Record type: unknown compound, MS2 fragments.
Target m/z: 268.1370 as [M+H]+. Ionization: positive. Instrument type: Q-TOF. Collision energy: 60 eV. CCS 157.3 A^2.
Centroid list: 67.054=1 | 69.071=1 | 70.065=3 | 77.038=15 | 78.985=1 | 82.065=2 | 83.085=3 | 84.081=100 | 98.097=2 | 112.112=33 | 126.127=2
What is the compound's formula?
C14H21NO2S
Enter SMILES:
CC1CCCCN1CCS(=O)(=O)c1ccccc1
